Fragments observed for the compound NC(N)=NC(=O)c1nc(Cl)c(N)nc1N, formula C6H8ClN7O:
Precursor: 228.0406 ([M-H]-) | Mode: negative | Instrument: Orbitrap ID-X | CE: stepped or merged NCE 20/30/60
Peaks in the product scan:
# DOMINANT (30-100%)
65.0139 108.0198 143.0125 186.0182 228.0400
# INTERMEDIATE (5-30%)
41.9981 66.0092 168.9917
